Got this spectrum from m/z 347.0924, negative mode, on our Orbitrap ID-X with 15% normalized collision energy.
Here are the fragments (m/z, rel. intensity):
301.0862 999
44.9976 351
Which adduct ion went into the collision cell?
[M+HCOO]-
Which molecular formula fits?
C15H15ClN4O
Q: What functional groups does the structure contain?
benzene ring; furan; aryl chloride
Identify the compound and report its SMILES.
Cc1c(Cl)cccc1-c1ccc(CNc2n[nH]c(C)n2)o1
